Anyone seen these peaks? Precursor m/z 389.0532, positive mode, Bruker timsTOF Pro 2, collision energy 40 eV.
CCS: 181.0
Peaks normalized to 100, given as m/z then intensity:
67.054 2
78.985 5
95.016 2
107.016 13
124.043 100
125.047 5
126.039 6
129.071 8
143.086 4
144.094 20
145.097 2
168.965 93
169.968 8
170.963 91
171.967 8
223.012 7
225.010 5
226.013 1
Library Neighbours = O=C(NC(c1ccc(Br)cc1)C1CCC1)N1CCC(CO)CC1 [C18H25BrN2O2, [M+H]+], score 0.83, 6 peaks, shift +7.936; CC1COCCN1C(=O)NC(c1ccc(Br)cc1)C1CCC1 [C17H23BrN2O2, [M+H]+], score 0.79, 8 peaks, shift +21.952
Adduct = [M+H]+
Formula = C15H21BrN2O3S
Rdbe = 6
Smiles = CS(=O)(=O)CCNC(=O)NC(c1ccc(Br)cc1)C1CCC1
